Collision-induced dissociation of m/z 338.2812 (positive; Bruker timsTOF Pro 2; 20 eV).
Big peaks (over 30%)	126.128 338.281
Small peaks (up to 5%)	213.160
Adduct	[M+H]+
Formula	C19H35N3O2
Precursor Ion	C19H36N3O2+
Fragments	126.128 C8H16N+
Rdbe	4
Smiles	CC(C)(C(=O)N1CCCC(CN2CCOCC2)C1)N1CCCCC1
